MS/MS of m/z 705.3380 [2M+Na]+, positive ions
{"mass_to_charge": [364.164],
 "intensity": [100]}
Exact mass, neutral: 341.1739. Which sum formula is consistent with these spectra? C19H23N3O3. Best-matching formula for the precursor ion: C38H46N6NaO6+. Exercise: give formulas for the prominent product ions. 364.164 C19H23N3NaO3+. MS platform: Bruker timsTOF Pro 2. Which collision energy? 20 eV. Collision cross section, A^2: 261.8.
